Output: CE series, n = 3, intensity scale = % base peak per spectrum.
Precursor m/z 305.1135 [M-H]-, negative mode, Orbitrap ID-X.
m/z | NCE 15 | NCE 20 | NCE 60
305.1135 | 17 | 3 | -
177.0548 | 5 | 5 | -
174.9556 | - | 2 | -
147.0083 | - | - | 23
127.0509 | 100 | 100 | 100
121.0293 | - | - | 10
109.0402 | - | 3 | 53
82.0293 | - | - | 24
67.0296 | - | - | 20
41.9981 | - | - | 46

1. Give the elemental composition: C15H18N2O5
2. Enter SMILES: COc1ccc(CC(=O)NC2CCC(=O)NC2=O)cc1OC
